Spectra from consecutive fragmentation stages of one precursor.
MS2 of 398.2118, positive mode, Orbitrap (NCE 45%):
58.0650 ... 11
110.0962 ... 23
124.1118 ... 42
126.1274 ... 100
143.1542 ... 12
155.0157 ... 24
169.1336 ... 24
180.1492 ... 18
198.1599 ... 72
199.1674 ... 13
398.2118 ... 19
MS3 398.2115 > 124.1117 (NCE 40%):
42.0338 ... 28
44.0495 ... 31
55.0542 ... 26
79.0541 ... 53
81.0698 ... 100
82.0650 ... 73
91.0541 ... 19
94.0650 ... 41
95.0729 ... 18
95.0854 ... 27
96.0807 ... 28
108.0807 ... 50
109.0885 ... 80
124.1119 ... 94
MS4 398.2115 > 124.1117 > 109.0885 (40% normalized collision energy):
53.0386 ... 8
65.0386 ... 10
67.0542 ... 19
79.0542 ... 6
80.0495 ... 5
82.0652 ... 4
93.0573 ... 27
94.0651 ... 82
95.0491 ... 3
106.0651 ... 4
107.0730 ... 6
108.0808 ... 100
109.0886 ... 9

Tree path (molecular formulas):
C19H32N3O4S+ -(C11H18N2O4S)-> C8H14N+ -(CH3)-> C7H11N+
{"adduct": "[M+H]+", "formula": "C19H31N3O4S", "smiles": "Cc1ccc(S(=O)(=O)NC(C(=O)NCC2(C)CCN(C)CC2)C(C)O)cc1"}
